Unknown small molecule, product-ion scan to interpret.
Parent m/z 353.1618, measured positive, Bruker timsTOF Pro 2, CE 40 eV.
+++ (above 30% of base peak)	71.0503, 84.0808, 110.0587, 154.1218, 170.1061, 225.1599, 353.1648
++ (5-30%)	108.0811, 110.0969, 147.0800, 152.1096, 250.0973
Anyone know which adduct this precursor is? [M+H]+. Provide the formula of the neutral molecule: C18H25ClN2O3. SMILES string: O(CCN1CCC(C2OCCC2C(N)=O)CC1)c1ccc(Cl)cc1. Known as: (2R,3S)-2-{1-[2-(4-chlorophenoxy)ethyl]piperidin-4-yl}oxolane-3-carboxamide.
